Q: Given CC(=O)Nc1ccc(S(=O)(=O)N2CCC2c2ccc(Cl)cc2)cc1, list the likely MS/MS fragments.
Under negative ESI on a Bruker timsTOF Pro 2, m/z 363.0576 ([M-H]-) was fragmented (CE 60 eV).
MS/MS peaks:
strong (>30%): 133.0536 118.0303
medium (5-30%): 134.0252 91.0431 149.0487
CCS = 186.8
